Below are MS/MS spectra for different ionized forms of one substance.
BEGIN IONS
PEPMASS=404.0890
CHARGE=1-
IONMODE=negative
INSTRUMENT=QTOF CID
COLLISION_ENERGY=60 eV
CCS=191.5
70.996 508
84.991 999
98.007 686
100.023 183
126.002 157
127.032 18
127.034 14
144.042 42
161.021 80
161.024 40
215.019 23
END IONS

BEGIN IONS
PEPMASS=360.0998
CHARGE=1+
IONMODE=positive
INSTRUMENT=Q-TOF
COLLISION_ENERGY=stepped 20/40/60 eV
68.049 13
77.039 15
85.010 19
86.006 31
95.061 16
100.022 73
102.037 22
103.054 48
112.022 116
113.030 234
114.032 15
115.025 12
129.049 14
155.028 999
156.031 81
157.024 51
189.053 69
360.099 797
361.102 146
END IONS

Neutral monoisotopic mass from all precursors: 359.0908 from 404.0890 as [M+HCOO]-; 359.0925 from 360.0998 as [M+H]+.
Question: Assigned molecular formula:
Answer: C15H16F3N3O2S
Question: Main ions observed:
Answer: from the [M+H]+ precursor, 189.053 C9H8F3O+, 113.030 C5H7NS+, 112.022 C5H6NS+, 103.054 C8H7+, 100.022 C4H6NS+
Question: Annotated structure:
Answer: Cc1ncsc1CNC(=O)NC(C)c1ccc(OC(F)(F)F)cc1
